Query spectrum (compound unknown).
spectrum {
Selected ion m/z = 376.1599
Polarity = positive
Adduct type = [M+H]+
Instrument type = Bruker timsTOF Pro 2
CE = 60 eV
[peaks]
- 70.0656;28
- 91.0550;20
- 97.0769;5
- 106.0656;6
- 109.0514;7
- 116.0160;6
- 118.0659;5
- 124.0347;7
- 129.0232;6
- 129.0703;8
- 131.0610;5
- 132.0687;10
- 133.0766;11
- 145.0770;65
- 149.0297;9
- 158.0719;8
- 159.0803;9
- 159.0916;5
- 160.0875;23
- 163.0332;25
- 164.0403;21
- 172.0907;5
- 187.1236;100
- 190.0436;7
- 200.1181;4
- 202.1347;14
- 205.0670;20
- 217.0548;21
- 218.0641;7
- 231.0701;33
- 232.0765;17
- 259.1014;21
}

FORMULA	C21H21N5S
NAME	3-({[4-(4-methylphenyl)-5-(pyrrolidin-1-yl)-4H-1,2,4-triazol-3-yl]sulfanyl}methyl)benzonitrile
SMILES	C1CCN(c2nnc(SCc3cccc(C#N)c3)n2-c2ccc(C)cc2)C1
